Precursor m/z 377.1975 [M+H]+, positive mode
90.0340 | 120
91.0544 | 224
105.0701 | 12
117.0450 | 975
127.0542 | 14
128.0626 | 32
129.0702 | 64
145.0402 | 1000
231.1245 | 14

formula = C22H24N4O2
diagnostic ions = 91.0544 = benzyl/tropylium
smiles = c1cccc(CCCC(=O)N2CCN(C(=O)c3ccc4[nH]cnc4c3)CC2)c1
name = 1-[4-(1H-1,3-benzodiazole-5-carbonyl)piperazin-1-yl]-4-phenylbutan-1-one
instrument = Bruker timsTOF Pro 2
collision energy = 60 eV
ccs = 187.2
